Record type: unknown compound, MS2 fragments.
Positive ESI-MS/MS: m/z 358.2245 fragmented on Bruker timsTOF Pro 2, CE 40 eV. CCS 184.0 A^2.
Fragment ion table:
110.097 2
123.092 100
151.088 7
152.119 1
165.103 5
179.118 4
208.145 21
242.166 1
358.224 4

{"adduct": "[M+H]+", "formula": "C19H27N5O2", "groups": "amide; pyrrolidine; pyrazole", "smiles": "CCc1nnc(C23CCCC2CN(C(=O)Cc2c(C)nn(C)c2C)C3)o1"}
